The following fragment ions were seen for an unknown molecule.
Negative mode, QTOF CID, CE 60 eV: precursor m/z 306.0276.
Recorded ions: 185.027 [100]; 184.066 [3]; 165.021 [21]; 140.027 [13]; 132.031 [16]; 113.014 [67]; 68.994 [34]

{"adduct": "[M-H]-", "neutral_mass": "307.0351", "precursor_ion": "C9H7F3N5O2S-", "fragments": "68.994 CF3-", "formula": "C9H8F3N5O2S", "rdbe": "7", "groups": "amide, aniline nitrogen, trifluoromethyl", "smiles": "O=C(CNc1nnc(-c2ccon2)s1)NCC(F)(F)F"}
